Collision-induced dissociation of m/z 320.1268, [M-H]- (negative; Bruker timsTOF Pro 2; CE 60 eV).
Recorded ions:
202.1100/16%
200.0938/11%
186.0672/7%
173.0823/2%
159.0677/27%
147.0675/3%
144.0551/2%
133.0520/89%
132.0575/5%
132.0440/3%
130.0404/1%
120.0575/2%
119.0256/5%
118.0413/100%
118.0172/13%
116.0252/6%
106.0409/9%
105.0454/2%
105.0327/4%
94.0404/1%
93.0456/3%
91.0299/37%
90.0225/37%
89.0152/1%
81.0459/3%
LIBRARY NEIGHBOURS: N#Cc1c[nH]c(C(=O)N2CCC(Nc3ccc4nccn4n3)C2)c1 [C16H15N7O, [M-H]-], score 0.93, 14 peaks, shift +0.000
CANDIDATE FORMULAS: C16H15N7O (+0.8 ppm), C15H28ClNS2 (-3.4 ppm), C21H17F2N (+3.6 ppm), C12H23ClF3NO3 (+6.9 ppm); 40 CHNOPSFCl formulas within 10 ppm
FORMULA: C16H15N7O
FRAGMENTS: 202.1100 C10H12N5-; 200.0938 C10H10N5-; 159.0677 C8H7N4-; 133.0520 C6H5N4-; 118.0413 C6H4N3-; 106.0409 C5H4N3-; 91.0299 C5H3N2-; 90.0225 C5H2N2-
SMILES: N#Cc1cc(C(=O)N2CCC(Nc3ccc4nccn4n3)C2)c[nH]1
NAME: 4-[3-({imidazo[1,2-b]pyridazin-6-yl}amino)pyrrolidine-1-carbonyl]-1H-pyrrole-2-carbonitrile
